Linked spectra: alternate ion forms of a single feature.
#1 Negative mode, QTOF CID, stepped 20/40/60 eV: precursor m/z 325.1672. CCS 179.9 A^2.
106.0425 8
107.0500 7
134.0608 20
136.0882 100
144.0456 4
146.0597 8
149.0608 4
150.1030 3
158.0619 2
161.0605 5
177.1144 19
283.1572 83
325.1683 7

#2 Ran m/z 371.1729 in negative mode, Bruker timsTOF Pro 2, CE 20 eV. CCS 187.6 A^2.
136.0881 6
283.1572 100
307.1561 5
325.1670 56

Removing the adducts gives 326.1745 from 325.1672 as [M-H]-, 326.1747 from 371.1729 as [M+HCOO]-.
1. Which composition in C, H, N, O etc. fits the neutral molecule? C18H22N4O2
2. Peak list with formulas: from the [M-H]- precursor, 283.1572 C16H19N4O-; 177.1144 C9H13N4-; 146.0597 C9H8NO-; 136.0882 C7H10N3-; 134.0608 C8H8NO-
3. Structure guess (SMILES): CC(C)c1nccc(NCCN2Cc3ccccc3OCC2=O)n1
